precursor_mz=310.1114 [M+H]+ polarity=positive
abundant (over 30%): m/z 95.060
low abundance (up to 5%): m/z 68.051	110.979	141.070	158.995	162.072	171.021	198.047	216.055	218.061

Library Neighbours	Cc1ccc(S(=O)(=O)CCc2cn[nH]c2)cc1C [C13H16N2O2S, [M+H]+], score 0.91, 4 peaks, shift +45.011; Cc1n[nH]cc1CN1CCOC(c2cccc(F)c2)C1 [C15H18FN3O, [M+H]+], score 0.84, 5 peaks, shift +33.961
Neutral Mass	309.1044
Candidate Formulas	C15H17ClFN3O (-1.0 ppm), C16H15N5S (-2.2 ppm), C8H19F3N3O4P (-7.8 ppm), C15H20ClN3S (-8.2 ppm); 42 CHNOPSFCl formulas within 10 ppm
Formula	C15H17ClFN3O
Fragments	198.047 C10H10ClFN+, 95.060 C5H7N2+
Groups	tertiary amine; benzene ring; morpholine; pyrazole; aryl fluoride; aryl chloride
Smiles	Cc1n[nH]cc1CN1CCOC(c2ccc(F)c(Cl)c2)C1
Instrument	Bruker timsTOF Pro 2
Collision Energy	20/40/60 eV combined
Ccs	167.0
